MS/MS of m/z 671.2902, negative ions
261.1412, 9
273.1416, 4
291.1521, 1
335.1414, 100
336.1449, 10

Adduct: [2M-H]-
Formula: C17H21FN2O4
Fragments: 335.1414 C17H20FN2O4-; 261.1412 C15H18FN2O-
Smiles: OC(=O)C1(N2CCN(C(=O)c3ccc(F)cc3C)CC2)CCOC1
Instrument: Bruker timsTOF Pro 2
Collision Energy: 40 eV
Ccs: 252.2
